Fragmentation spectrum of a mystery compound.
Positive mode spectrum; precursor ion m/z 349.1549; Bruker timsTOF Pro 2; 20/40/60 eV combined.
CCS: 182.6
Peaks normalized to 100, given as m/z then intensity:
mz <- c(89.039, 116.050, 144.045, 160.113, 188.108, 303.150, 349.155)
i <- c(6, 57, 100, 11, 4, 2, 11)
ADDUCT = [M+H]+
NEUTRAL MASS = 348.1474
PRECURSOR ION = C21H21N2O3+
FRAGMENTS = 188.108 C12H14NO+; 160.113 C11H14N+; 144.045 C9H6NO+; 116.050 C8H6N+; 89.039 C7H5+
FORMULA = C21H20N2O3
RDBE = 13
GROUPS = carboxylic acid, amide, benzene ring, indole, piperidine
SMILES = O=C(c1cccc2cc[nH]c12)N1CCC(C(=O)O)(c2ccccc2)CC1
